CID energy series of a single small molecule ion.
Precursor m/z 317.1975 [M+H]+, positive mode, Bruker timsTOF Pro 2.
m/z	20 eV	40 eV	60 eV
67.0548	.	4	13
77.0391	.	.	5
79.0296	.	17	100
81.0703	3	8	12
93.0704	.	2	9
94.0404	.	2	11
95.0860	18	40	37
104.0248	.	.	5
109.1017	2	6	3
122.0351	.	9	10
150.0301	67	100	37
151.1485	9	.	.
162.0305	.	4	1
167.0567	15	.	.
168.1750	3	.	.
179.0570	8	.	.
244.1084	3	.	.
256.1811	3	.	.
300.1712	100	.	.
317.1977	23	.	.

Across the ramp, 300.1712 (C17H22N3O2+) is the base peak at the low end and 79.0296 (C4H3N2+) at the high end.
Question: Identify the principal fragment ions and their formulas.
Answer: 300.1712 C17H22N3O2+, 167.0567 C6H7N4O2+, 150.0301 C6H4N3O2+, 122.0351 C5H4N3O+, 95.0860 C7H11+, 94.0404 C4H4N3+, 81.0703 C6H9+, 79.0296 C4H3N2+
Question: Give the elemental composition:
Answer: C17H24N4O2
Question: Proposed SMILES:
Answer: CC(C)C1N(C(=O)c2nccnc2C(N)=O)CC12CCCCC2
